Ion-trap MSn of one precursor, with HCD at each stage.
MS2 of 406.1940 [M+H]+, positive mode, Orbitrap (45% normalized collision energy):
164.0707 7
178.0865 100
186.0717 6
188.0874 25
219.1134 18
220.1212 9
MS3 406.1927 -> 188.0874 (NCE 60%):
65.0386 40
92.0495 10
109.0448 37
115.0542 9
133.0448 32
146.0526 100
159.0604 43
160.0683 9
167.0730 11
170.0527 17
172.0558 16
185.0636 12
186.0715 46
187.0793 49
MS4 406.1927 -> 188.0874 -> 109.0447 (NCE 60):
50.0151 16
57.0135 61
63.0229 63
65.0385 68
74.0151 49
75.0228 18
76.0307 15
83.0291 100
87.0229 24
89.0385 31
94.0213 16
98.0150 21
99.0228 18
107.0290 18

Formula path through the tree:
C24H25FN3O2+ -(C12H14N2O2)-> C12H11FN+
- Formula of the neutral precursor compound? C24H24FN3O2
- Enter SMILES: Fc1ccc(-c2cncc(CN3CCN(c4cccc5c4OCCO5)CC3)c2)cc1
- Annotated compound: Adoprazine
